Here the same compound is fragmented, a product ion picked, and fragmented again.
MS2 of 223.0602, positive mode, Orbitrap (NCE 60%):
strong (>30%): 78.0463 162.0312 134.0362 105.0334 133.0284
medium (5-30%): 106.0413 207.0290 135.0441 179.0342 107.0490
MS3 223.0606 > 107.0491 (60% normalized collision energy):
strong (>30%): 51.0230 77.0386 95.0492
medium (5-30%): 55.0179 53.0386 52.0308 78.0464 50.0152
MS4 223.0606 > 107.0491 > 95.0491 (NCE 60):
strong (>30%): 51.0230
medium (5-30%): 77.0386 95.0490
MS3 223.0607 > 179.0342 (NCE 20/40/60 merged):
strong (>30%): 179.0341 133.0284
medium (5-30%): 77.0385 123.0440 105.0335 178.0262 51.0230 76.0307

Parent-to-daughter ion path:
C11H11O5+ -(C2H4O)-> C9H7O4+
adduct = [M+H]+
formula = C11H10O5
class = Hydroxycoumarins
np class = Shikimates and Phenylpropanoids > Coumarins > Simple coumarins
smiles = COc1cc2ccc(=O)oc2c(OC)c1O
name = Isofraxidin
